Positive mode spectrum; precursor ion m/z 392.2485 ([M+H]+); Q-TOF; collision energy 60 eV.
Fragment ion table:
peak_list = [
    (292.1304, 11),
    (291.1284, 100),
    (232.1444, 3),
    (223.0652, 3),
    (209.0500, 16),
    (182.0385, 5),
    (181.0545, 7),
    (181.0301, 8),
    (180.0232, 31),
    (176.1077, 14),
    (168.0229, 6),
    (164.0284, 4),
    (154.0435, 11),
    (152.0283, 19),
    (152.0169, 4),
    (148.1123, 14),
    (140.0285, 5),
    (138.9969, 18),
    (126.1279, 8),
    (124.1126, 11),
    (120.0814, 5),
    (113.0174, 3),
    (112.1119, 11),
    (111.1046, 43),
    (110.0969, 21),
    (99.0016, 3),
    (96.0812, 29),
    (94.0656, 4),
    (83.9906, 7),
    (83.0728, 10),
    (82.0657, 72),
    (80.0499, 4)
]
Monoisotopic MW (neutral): 391.2406. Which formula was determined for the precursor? C20H34N5OS+. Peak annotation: 291.1284 C14H19N4OS+, 209.0500 C8H9N4OS+, 180.0232 C7H6N3OS+, 152.0283 C6H6N3S+, 111.1046 C7H13N+, 110.0969 C7H12N+, 96.0812 C6H10N+, 82.0657 C5H8N+. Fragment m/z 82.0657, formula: C5H8N+. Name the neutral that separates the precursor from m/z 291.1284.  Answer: C6H15N. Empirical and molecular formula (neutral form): C20H33N5OS. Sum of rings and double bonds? 7. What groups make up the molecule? tertiary amine, piperidine, pyrimidine. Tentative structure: C(C(C)C)N(CC)CCC1CCN(Cc2cc(=O)n3nc(C)sc3n2)CC1.
